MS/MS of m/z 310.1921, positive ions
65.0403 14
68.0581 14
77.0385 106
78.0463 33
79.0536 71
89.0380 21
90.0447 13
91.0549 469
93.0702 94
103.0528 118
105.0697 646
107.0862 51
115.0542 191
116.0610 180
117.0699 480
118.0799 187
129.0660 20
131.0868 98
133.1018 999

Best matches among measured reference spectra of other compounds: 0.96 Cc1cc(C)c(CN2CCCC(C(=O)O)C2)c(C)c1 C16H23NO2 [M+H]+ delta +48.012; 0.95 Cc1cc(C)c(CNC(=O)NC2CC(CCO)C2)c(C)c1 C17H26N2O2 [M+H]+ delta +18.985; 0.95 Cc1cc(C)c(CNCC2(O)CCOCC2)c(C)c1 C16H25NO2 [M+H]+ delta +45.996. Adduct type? [M+H]+. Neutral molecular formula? C19H23N3O. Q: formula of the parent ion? C19H24N3O+. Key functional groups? nitrile; benzene ring. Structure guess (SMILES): CCc1nn(Cc2c(C)cc(C)cc2C)c(=O)c(C#N)c1CC. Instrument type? Bruker timsTOF Pro 2. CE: 60 eV. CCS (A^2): 261.5.
